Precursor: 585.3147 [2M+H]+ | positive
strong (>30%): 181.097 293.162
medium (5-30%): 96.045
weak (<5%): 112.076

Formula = C14H20N4O3
Fragments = 293.162 C14H21N4O3+; 181.097 C9H13N2O2+; 96.045 C5H6NO+
Smiles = Cc1cc(CN2CCOCC2c2nnc(C(C)C)o2)on1
Instrument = Bruker timsTOF Pro 2
Collision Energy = 20/40/60 eV combined
Ccs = 234.4
